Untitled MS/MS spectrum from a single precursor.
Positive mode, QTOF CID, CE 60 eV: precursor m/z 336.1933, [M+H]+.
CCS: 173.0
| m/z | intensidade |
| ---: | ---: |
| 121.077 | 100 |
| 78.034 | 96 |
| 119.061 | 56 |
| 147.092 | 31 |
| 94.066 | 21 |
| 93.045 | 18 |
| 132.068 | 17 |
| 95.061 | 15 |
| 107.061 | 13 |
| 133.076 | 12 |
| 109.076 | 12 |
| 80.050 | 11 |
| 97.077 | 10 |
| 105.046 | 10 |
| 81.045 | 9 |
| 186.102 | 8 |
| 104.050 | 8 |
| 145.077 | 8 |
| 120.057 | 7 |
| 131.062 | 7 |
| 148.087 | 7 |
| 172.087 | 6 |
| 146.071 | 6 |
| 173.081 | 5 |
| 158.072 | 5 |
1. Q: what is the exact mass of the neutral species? 335.1858
2. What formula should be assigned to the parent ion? C18H22N7+
3. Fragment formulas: 147.092 C9H11N2+, 132.068 C8H8N2+, 121.077 C7H9N2+, 119.061 C7H7N2+, 107.061 C6H7N2+, 95.061 C5H7N2+, 93.045 C5H5N2+, 78.034 C5H4N+
4. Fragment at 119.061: C7H7N2+
5. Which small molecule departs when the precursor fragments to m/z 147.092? C9H11N5
6. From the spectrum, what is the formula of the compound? C18H21N7
7. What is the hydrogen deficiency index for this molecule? 12
8. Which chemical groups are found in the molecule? aniline nitrogen; pyridine; piperazine; pyrazole
9. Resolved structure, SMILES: Cc1cc(C)n(-c2cncc(N3CCN(c4ccccn4)CC3)n2)n1
